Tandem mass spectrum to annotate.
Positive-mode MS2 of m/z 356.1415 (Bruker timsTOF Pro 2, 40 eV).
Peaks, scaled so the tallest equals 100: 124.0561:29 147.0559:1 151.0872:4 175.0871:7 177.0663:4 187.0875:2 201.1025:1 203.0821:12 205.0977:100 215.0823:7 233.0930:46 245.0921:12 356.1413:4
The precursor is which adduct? [M+H]+
Identify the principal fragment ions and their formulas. 245.0921 C13H13N2O3+, 233.0930 C12H13N2O3+, 205.0977 C11H13N2O2+, 177.0663 C9H9N2O2+, 175.0871 C10H11N2O+, 124.0561 C7H7FN+
What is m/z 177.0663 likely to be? C9H9N2O2+
Which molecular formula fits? C19H18FN3O3
What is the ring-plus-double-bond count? 12
Key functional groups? amide, lactam, benzene ring, pyridine, aryl fluoride
Canonical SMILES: O=C(Nc1cnc2c(c1)COCC2)C1CC(=O)N(c2ccccc2F)C1
